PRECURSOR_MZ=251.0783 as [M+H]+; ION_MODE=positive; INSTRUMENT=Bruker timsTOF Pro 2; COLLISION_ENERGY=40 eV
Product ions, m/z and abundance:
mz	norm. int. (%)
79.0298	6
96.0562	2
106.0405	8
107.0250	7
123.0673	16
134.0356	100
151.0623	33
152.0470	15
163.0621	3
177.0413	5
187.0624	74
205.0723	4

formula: C10H10N4O4
name: 3-({2-oxo-1H,2H,3H-imidazo[4,5-b]pyridin-5-yl}carbamoyl)propanoic acid
smiles: O=c1[nH]c2ccc(NC(=O)CCC(=O)O)nc2[nH]1
